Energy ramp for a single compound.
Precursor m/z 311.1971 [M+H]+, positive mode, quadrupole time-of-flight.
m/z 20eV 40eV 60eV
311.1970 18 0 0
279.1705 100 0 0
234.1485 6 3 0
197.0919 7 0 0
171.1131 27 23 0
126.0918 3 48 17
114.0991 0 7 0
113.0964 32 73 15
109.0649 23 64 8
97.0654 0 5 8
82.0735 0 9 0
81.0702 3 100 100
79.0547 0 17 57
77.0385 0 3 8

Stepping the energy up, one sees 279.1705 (C15H23N2O3+) lose its lead to 81.0702 (C6H9+).
Question: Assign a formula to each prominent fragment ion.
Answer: 279.1705 C15H23N2O3+; 171.1131 C8H15N2O2+; 126.0918 C7H12NO+; 113.0964 C7H13O+; 109.0649 C7H9O+; 81.0702 C6H9+; 79.0547 C6H7+
Question: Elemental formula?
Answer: C16H26N2O4
Question: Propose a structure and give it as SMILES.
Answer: C12(C(N)=O)CCOCC1CN(C(=O)C1(OC)CCCCC1)C2
